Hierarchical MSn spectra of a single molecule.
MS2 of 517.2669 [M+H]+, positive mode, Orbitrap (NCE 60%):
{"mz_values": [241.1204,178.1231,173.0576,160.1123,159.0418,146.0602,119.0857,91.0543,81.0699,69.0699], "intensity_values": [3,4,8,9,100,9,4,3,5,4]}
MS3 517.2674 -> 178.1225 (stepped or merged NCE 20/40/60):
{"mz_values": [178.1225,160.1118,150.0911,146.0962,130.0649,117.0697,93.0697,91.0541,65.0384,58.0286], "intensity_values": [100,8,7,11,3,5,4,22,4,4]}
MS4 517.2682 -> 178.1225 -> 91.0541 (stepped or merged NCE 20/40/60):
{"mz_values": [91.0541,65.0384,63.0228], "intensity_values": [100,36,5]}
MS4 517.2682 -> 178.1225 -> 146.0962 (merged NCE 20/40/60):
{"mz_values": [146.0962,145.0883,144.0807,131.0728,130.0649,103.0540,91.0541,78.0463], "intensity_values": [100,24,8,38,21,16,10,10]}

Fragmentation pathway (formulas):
C29H36F3N2O3+ -(C18H20F3NO2)-> C11H16NO+ -(CH4O)-> C10H12N+
- What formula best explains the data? C29H35F3N2O3
- Class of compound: Benzene and substituted derivatives / Trifluoromethylbenzenes
- Any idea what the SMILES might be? N1(Cc2ccc(C(C)=NOCc3ccc(C4CCCCC4)c(C(F)(F)F)c3)cc2CC)CC(C(=O)O)C1
- Compound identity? Siponimod
